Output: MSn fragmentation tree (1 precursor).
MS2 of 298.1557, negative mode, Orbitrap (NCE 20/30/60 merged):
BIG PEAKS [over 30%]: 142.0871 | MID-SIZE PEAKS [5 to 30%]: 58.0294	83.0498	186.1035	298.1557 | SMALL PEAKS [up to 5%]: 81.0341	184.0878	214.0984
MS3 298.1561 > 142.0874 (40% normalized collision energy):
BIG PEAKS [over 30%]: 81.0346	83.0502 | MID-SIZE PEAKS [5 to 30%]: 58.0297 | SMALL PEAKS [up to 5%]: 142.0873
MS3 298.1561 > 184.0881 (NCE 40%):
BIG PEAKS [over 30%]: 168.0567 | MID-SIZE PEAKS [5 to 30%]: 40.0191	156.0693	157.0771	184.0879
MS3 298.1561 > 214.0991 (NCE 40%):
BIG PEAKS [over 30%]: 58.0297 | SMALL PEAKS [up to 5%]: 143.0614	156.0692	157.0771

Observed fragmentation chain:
C17H20N3O2- -(C10H8N2)-> C7H12NO2-
C17H20N3O2- -(C6H10O2)-> C11H10N3-
C17H20N3O2- -(C5H8O)-> C12H12N3O-
Determine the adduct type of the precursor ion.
[M-H]-
Best-fit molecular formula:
C17H21N3O2
Structure, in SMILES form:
CN(Cc1cc(-c2ccccc2)n[nH]1)C(=O)C1(O)CCCC1
